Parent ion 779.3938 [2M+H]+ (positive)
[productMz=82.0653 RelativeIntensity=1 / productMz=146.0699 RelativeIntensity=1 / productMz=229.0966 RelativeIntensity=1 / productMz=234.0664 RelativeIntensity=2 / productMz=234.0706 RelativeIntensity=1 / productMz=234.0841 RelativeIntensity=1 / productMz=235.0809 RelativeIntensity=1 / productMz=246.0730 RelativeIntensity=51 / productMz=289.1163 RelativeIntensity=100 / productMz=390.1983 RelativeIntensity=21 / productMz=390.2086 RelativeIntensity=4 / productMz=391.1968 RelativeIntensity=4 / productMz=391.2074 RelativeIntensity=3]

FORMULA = C18H26F3N3O3
PRECURSOR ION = C36H53F6N6O6+
SMILES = CCN(CC)C(=O)CN1CCCN(C(=O)c2cc(C)oc2C(F)(F)F)CC1
INSTRUMENT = Bruker timsTOF Pro 2
COLLISION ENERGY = 60 eV
CCS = 272.4
